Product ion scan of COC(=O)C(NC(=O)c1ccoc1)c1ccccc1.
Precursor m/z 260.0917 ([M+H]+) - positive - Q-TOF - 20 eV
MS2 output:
95.014 | 100 [C5H3O2+]
121.066 | 30 [C8H9O+]
149.061 | 29 [C9H9O2+]
200.072 | 73 [C12H10NO2+]
215.071 | 3
CCS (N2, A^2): 153.2
